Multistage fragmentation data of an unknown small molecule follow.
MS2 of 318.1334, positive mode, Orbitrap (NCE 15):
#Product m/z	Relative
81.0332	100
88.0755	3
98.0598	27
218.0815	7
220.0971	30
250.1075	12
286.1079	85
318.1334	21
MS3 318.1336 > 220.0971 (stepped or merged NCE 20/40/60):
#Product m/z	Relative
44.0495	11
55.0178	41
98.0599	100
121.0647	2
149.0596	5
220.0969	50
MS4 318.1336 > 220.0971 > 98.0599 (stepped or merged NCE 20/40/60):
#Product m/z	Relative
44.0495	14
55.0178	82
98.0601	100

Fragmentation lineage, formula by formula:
C17H20NO5+ -(C5H6O2)-> C12H14NO3+ -(C7H6O2)-> C5H8NO+
{"adduct": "[M+H]+", "formula": "C17H19NO5", "smiles": "c1occc1CN(CCOC)C(=O)C1COc2ccccc2O1"}
